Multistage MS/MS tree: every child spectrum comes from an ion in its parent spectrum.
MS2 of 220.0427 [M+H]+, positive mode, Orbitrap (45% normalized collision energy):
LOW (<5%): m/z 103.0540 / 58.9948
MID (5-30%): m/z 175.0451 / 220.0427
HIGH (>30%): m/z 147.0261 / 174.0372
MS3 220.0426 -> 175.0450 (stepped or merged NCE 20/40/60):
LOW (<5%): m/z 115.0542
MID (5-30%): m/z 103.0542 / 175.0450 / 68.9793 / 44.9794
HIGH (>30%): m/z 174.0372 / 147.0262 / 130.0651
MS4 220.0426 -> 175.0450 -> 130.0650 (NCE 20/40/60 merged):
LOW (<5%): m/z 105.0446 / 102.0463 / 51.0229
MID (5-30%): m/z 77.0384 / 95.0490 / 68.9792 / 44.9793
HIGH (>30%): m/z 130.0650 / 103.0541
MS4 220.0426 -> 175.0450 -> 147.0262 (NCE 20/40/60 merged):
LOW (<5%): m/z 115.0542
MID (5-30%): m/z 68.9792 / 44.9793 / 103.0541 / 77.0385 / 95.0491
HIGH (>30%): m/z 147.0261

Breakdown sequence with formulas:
C11H10NO2S+ -(CHO2)-> C10H9NS+ -(CHS)-> C9H8N+
C11H10NO2S+ -(CHO2)-> C10H9NS+ -(CH2N)-> C9H7S+
Question: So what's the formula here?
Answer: C11H9NO2S
Question: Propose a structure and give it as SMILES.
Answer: O=C(O)Cc1scnc1-c1ccccc1
